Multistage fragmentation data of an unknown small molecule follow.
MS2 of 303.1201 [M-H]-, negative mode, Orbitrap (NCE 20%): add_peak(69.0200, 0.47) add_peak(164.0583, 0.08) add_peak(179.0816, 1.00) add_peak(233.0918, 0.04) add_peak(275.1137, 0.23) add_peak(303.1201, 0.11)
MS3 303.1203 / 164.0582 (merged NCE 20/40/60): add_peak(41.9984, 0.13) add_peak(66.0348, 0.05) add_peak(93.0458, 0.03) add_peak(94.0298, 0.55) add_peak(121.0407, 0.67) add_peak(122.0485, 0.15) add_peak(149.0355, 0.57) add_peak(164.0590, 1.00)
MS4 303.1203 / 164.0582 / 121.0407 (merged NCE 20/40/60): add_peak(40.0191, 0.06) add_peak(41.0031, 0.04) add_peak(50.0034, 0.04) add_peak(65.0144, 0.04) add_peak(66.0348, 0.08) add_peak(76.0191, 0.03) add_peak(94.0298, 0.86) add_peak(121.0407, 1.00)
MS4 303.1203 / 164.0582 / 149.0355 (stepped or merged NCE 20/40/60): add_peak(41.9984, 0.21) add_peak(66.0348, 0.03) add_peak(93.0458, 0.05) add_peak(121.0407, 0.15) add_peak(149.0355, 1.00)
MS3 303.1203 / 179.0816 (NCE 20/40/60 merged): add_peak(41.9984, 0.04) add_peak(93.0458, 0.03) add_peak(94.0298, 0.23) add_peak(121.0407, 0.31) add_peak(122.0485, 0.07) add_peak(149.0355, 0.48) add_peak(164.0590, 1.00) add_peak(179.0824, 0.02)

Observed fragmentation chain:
C13H15N6O3-, minus C4H4N4O gives C9H11N2O2-
Formula	C13H16N6O3
Smiles	n1(CCC(=O)Nc2cc(NC(C)=O)ccc2OC)cnnn1
